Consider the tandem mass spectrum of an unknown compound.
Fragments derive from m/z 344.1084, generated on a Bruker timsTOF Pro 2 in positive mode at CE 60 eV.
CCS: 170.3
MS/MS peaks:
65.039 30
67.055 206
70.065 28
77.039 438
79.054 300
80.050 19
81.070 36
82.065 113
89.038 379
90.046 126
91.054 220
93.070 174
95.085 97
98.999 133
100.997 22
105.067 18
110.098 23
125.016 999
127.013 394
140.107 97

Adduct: [M+H]+
Formula: C16H22ClNO3S
Smiles: Clc1ccc(C)c(S(=O)(=O)NCC2CCOC3(CCC3)C2)c1
